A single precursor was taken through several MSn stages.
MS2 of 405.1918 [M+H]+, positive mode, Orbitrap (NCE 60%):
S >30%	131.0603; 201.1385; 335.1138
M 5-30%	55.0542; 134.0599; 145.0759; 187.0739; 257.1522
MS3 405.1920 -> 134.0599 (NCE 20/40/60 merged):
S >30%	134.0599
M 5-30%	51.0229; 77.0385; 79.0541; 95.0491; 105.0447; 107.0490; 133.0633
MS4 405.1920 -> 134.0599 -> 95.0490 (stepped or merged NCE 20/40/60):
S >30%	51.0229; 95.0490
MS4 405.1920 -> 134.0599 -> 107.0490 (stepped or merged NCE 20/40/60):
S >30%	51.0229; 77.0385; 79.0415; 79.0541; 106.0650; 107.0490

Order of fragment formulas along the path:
C23H25N4O3+ -(C15H17N3O2)-> C8H8NO+ -(C2HN)-> C6H7O+
C23H25N4O3+ -(C15H17N3O2)-> C8H8NO+ -(CHN)-> C7H7O+
Formula	C23H24N4O3
Smiles	CC1CCN(c2ccc(-c3noc(CN4C(=O)COc5ccccc54)n3)cc2)CC1
Name	4-({3-[4-(4-METHYLPIPERIDIN-1-YL)PHENYL]-1,2,4-OXADIAZOL-5-YL}METHYL)-3,4-DIHYDRO-2H-1,4-BENZOXAZIN-3-ONE
